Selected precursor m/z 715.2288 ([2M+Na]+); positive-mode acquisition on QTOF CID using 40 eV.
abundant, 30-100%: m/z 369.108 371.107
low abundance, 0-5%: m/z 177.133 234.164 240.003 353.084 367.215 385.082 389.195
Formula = C17H19ClN4O2
Smiles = CN(C)c1ccnc(C(=O)NC(C)(C(N)=O)c2cccc(Cl)c2)c1
